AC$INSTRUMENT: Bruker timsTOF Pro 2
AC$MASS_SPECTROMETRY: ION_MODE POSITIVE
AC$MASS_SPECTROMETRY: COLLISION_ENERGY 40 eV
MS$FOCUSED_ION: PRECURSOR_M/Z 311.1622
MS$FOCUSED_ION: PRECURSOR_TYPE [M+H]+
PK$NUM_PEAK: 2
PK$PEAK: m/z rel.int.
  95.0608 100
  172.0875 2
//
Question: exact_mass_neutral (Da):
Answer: 310.1542
Question: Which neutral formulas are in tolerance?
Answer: C14H27ClO5 (+0.7 ppm), C16H18N6O (+2.3 ppm), C12H26N2O5S (-4.3 ppm), C14H28FO2PS (+5.7 ppm), C13H24F2N2O2S (+7.3 ppm); 33 CHNOPSFCl formulas within 10 ppm
Question: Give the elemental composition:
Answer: C16H18N6O
Question: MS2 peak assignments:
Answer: 95.0608 C5H7N2+
Question: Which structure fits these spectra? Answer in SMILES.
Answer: Cc1cnn(-c2ccc(C(N)=O)cc2NCc2ccnn2C)c1
